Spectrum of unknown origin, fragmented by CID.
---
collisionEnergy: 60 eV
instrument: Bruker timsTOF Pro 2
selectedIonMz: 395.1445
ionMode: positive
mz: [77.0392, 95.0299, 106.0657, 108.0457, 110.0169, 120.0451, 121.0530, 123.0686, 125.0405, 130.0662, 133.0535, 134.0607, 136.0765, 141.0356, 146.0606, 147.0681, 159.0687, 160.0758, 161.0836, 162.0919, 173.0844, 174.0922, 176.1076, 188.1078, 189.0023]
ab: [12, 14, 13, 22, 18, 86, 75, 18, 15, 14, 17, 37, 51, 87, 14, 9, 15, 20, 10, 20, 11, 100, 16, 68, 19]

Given [M+H]+, one obtains M = 395.1445 - 1.0073 = 394.1372 Da.
Got 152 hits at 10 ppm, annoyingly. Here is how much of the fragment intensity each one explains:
C20H19FN6S -0.9 ppm, 100%
C14H18F4N6O3 -1.1 ppm, 100%
C19H23FN2O4S +2.5 ppm, 100%
Coverage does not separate C19H23FN2O4S from C20H19FN6S; the formula is C19H23FN2O4S (+2.5 ppm, RDBE 9).
Product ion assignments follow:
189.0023 C7H6FO3S+, loss of C12H18N2O
162.0919 C10H12NO+, loss of C9H12FNO3S
160.0758 C10H10NO+, loss of C9H14FNO3S
125.0405 C7H6FO+, loss of C12H18N2O3S
110.0169 C6H3FO+, loss of C13H21N2O3S
Substructures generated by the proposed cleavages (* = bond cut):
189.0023 *S(=O)(=O)c1ccc(OC)cc1F
160.0758 *Oc1ccccc1N1CCC(*)C1
125.0405 *c1ccc(OC)cc1F
110.0169 *Oc1ccc(*)c(F)c1
Everything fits COc1ccc(S(=O)(=O)NCC2CCN(c3ccccc3OC)C2)c(F)c1, a C19H23FN2O4S molecule.
Any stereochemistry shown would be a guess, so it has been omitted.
